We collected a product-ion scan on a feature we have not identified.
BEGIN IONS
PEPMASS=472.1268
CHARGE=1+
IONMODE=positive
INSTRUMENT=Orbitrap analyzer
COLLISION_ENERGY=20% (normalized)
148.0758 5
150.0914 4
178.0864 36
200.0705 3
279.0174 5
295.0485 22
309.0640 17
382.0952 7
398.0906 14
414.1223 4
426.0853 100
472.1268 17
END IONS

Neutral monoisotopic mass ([M+H]+): 472.1268 - 1.0073 = 471.1195 Da
Accurate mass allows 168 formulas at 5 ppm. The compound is C23H22ClN3O6 (-0.4 ppm, 14 rings plus double bonds).
My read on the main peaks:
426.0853 C21H17ClN3O5+, loss of ethanol (C2H6O)
398.0906 C20H17ClN3O4+, loss of C3H6O2
382.0952 C20H17ClN3O3+, loss of C3H6O3
309.0640 C14H14ClN2O4+, loss of C9H9NO2
295.0485 C13H12ClN2O4+, loss of C10H11NO2
279.0174 C12H8ClN2O4+, loss of C11H15NO2
178.0864 C10H12NO2+, loss of C13H11ClN2O4
150.0914 C9H12NO+, loss of C14H11ClN2O5
148.0758 C9H10NO+, loss of C14H13ClN2O5
Annotation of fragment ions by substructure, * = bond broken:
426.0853 *C(=O)c1nn(-c2ccccc2Cl)c(=O)cc1OCC(=O)Nc1cc(C)ccc1OC
398.0906 *c1nn(-c2ccccc2Cl)c(=O)cc1OCC(=O)Nc1cc(C)ccc1OC
309.0640 *COc1cc(=O)n(-c2ccccc2Cl)nc1C(=O)OCC
295.0485 *Oc1cc(=O)n(-c2ccccc2Cl)nc1C(=O)OCC
Conclusion: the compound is CCOC(=O)c1nn(-c2ccccc2Cl)c(=O)cc1OCC(=O)Nc1cc(C)ccc1OC, formula C23H22ClN3O6.
